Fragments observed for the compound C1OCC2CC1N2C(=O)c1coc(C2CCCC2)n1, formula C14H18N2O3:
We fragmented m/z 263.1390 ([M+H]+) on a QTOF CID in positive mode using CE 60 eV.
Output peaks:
77.039 (37), 79.055 (82), 80.050 (44, C5H6N+), 81.070 (46), 95.025 (23, C4H3N2O+), 96.009 (100, C4H2NO2+), 106.066 (23, C7H8N+), 136.077 (79, C8H10NO+)
